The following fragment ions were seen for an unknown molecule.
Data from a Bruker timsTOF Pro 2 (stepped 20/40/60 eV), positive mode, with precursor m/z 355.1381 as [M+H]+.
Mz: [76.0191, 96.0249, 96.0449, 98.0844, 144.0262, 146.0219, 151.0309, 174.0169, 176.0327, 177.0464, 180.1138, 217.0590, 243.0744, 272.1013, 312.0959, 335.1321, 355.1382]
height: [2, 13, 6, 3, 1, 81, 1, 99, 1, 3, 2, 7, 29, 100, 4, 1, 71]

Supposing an [M+H]+ ion, M works out to 355.1381 - 1.0073 = 354.1308 Da.
Of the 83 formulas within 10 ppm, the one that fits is C16H17F3N4O2 (+1.3 ppm, RDBE 9).
Main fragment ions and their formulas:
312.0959 C14H13F3N3O2+, loss of C2H5N
272.1013 C12H13F3N3O+, loss of C4H5NO
243.0744 C11H10F3N2O+, loss of C5H8N2O
217.0590 C9H8F3N2O+, loss of C7H10N2O
174.0169 C7H3F3NO+, loss of C9H15N3O
146.0219 C6H3F3N+, loss of C10H15N3O2
96.0449 C5H6NO+, loss of C11H12F3N3O
Rough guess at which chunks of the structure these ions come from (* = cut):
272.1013 *CN1CCN(C(=O)c2cccnc2C(F)(F)F)CC1
243.0744 *CCN(CC*)C(=O)c1cccnc1C(F)(F)F
174.0169 *C(=O)c1cccnc1C(F)(F)F
146.0219 *c1cccnc1C(F)(F)F
These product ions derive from Cc1cc(CN2CCN(C(=O)c3cccnc3C(F)(F)F)CC2)on1, molecular formula C16H17F3N4O2.
